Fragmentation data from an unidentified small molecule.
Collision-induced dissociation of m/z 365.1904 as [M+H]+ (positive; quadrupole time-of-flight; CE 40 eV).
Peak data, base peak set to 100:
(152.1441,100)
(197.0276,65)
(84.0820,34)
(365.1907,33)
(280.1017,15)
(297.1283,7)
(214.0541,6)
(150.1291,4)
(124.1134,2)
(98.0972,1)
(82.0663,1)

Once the [M+H]+ adduct is accounted for, M = 365.1904 - 1.0073 = 364.1831 Da.
Taking C19H28N2O3S from the 55 candidates at 10 ppm (+2.9 ppm error, RDBE 7).
Interpreting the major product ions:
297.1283 C14H21N2O3S+, loss of C5H8
280.1017 C14H18NO3S+, loss of C5H11N
197.0276 C9H9O3S+, loss of C10H20N2
152.1441 C10H18N+, loss of C9H11NO3S
84.0820 C5H10N+, loss of C14H19NO3S; tetrahydropyridinium (piperidine type)
Substructures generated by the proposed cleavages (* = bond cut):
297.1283 *N1CCC(NC(=O)c2ccc(C)c(S(C)(=O)=O)c2)CC1
280.1017 *CCC(CC*)NC(=O)c1ccc(C)c(S(C)(=O)=O)c1
197.0276 *C(=O)c1ccc(C)c(S(C)(=O)=O)c1
152.1441 *C1CCN(C2CCCC2)CC1
It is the C19H28N2O3S compound drawn as Cc1ccc(C(=O)NC2CCN(C3CCCC3)CC2)cc1S(C)(=O)=O.
